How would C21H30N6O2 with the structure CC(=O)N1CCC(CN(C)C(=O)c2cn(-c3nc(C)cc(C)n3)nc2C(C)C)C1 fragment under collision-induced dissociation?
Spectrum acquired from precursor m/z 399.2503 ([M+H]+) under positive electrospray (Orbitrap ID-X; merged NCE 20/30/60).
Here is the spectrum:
{82.0649, 11}, {125.0707, 7}, {146.0836, 2}, {147.0915, 4}, {159.0915, 2}, {172.0994, 5}, {175.0979, 5}, {215.1292, 19}, {225.1138, 3}, {243.1243, 100}
